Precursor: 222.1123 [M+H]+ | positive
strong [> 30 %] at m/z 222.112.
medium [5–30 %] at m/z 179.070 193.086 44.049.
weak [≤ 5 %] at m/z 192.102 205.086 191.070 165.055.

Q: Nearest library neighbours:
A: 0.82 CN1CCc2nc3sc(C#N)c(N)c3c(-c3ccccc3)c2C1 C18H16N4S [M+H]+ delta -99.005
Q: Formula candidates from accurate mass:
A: C10H17F2NS (+0.2 ppm), C12H15NO3 (-0.8 ppm), C7H16ClN5O (+3.1 ppm); 4 CHNOPSFCl formulas within 5 ppm
Q: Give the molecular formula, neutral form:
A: C12H15NO3
Q: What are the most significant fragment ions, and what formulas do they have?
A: 193.086 C11H13O3+; 179.070 C10H11O3+; 44.049 C2H6N+
Q: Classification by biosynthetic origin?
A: Alkaloids; Tyrosine alkaloids
Q: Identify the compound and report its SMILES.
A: COc1c2c(cc3c1OCO3)CCN(C)C2
Q: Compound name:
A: Hydrocotarnine
Q: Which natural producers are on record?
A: Corydalis ophiocarpa, Corydalis ochotensis and 1 more
Q: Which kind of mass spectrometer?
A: Orbitrap ID-X
Q: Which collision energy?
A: 20% (normalized)
